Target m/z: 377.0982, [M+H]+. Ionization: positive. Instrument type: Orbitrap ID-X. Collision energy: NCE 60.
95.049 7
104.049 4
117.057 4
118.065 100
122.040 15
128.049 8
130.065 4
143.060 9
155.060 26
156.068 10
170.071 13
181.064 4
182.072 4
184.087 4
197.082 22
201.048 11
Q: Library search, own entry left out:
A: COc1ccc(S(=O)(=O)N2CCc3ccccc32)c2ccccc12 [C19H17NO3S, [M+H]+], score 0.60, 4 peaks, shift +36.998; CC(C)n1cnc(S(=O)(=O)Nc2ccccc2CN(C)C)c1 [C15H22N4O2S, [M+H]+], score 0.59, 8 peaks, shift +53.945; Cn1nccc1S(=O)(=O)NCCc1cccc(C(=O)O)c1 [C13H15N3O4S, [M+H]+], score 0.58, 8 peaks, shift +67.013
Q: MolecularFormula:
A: C19H13FN6S
Q: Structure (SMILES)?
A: Cc1c(-c2nn3c(-c4cccc(F)c4)nnc3s2)cnn1-c1ccccc1
